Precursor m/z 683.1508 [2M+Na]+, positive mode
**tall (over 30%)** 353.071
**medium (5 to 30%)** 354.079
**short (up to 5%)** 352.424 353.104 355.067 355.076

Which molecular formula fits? C14H19ClN2O3S
Which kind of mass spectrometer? Bruker timsTOF Pro 2
Collision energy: stepped 20/40/60 eV
Collision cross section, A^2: 237.8
